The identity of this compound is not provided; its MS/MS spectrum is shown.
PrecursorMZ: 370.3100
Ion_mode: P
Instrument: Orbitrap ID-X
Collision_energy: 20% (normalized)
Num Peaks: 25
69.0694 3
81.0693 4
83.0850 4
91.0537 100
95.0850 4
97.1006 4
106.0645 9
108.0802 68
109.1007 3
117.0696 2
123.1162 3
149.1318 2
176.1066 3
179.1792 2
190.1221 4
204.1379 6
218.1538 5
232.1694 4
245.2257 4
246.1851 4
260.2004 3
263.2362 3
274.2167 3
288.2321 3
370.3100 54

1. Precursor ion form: [M+H]+
2. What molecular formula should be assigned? C25H39NO
3. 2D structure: C(=CCC=CCCCCCCCC(=O)NCc1ccccc1)CCCCC
4. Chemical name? N-Benzyl Linoleamide
5. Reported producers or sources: Lepidium meyenii, Heliopsis helianthoides
